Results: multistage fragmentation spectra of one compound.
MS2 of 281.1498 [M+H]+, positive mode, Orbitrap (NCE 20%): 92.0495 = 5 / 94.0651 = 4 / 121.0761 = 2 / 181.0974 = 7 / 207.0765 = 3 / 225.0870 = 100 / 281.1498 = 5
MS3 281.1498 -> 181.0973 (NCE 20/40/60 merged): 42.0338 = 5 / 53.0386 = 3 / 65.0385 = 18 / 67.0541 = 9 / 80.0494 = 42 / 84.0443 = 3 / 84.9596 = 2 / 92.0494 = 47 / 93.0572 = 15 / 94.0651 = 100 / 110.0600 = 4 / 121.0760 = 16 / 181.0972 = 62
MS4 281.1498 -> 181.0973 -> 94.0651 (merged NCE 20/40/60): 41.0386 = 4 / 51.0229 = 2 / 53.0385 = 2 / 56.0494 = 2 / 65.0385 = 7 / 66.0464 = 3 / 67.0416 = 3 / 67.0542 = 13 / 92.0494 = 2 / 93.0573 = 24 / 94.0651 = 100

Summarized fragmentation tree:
C14H21N2O4+ -(C5H8O2)-> C9H13N2O2+ -(C3H5NO2)-> C6H8N+
Suggest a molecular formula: C14H20N2O4. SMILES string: O=C(OC(C)(C)C)N(CCC(=O)O)Cc1cccnc1. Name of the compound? 3-{[(tert-butoxy)carbonyl][(pyridin-3-yl)methyl]amino}propanoic acid.
